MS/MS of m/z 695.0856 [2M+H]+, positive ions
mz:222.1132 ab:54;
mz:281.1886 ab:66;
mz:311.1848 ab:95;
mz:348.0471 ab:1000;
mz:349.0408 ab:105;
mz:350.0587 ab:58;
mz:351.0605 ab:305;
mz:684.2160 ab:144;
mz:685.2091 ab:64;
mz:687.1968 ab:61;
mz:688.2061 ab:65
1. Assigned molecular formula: C15H13N3O3S2
2. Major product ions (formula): 348.0471 C15H14N3O3S2+
3. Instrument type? Bruker timsTOF Pro 2
4. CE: stepped 20/40/60 eV
5. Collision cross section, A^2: 237.5
